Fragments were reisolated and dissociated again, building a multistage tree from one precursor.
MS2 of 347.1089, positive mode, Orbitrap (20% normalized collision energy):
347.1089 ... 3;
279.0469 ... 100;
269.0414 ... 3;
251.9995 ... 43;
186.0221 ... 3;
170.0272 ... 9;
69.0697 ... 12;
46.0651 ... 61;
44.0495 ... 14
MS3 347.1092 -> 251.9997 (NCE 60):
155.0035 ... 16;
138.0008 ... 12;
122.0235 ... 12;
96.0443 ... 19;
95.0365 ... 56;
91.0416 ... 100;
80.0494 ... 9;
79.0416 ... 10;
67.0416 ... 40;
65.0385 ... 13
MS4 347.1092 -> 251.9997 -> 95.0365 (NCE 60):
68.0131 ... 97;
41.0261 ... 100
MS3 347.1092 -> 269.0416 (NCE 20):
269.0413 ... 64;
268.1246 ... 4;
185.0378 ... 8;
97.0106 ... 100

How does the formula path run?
C14H23N2O4S2+ -(C3H10O2)-> C11H13N2O2S2+
Selected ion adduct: [M+H]+
What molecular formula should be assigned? C14H22N2O4S2
Structure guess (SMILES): CN(C)S(=O)(=O)c1cc(S(C)(=O)=O)ccc1NCC1CCC1
